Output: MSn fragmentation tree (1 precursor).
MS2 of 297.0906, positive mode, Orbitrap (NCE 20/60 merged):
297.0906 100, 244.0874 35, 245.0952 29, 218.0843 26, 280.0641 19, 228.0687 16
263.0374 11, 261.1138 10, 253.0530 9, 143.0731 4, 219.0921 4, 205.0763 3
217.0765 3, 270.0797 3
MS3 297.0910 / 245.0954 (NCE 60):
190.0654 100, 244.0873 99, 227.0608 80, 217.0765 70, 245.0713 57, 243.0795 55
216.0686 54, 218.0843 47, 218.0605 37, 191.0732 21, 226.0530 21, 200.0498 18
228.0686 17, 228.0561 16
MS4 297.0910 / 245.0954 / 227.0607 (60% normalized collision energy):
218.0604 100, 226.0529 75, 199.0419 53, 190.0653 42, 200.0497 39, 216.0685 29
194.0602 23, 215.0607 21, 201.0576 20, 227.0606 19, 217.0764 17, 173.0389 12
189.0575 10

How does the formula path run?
C16H14ClN4+, minus ClH3N gives C16H11N3+, minus H4N gives C16H7N2+
Which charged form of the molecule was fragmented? [M+H]+
Empirical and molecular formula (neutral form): C16H13ClN4
Proposed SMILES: Nc1ccc(-c2cnc(N)c(-c3ccc(Cl)cc3)c2)cn1
